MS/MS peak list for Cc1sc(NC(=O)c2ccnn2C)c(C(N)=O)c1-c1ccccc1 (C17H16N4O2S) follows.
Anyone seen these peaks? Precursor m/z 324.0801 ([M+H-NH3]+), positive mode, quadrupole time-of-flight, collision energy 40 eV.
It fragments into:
HIGH: 171.0270, 199.0459, 109.0403, 324.0791
MID: 198.0362, 242.0331, 242.0282, 93.0706, 150.0556
